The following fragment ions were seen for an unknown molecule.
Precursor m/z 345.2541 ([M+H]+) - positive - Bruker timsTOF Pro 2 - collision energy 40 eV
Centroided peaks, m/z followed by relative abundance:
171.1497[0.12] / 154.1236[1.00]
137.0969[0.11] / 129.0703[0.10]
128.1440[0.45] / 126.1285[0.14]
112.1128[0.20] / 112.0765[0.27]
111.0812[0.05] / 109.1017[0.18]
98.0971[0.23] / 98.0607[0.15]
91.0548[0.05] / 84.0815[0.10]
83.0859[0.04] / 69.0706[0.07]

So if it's [M+H]+, the molecule itself is 345.2541 - 1.0073 = 344.2468 Da.
10 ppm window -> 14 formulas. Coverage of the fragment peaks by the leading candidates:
C21H32N2O2 +1.3 ppm, 100%
C18H33FN2O3 -2.0 ppm, 95%
C14H29FN8O +5.8 ppm, 97%
C18H36N2O2S -8.5 ppm, 95%
Result: C21H32N2O2 explains the most MS/MS signal at +1.3 ppm, RDBE 7.
Given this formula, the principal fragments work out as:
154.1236 C9H16NO+, loss of C12H17NO
128.1440 C8H18N+, loss of C13H15NO2
112.1128 C7H14N+, loss of C14H19NO2
112.0765 C6H10NO+, loss of C15H23NO
98.0971 C6H12N+, loss of C15H21NO2
Pieces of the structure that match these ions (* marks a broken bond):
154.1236 *C(=O)N1CCC(CC(C)C)C1
128.1440 *N1CCC(CC(C)C)C1
All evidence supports C21H32N2O2 with the connectivity CC(C)CC1CCN(C(=O)NCC2(c3ccccc3)CCOCC2)C1.
